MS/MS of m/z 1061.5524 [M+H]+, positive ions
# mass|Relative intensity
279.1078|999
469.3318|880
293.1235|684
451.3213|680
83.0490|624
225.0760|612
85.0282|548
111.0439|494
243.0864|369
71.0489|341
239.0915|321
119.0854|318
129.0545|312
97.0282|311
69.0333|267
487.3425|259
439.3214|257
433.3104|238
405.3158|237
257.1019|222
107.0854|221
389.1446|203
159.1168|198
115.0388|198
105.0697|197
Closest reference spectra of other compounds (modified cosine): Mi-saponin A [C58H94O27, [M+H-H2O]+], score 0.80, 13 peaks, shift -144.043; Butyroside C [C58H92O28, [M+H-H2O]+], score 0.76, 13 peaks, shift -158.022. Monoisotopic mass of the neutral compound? 1060.5454. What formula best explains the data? C52H84O22. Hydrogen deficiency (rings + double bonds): 11. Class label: Prenol lipids / Triterpenoids. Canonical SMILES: C1C=C2C3CC(C)(C)CCC3(C(=O)OC3OCC(O)C(O)C3OC3OC(C)C(OC4OCC(O)C(OC5OC(C)C(O)C(O)C5O)C4O)C(O)C3O)CCC2(C)C2(C)CC(O)C3C(C)(CO)C(O)C(O)CC3(C)C12. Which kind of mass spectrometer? Orbitrap ID-X, MSn scans merged into one pseudo-MS2. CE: NCE 15/20/40/60 merged.
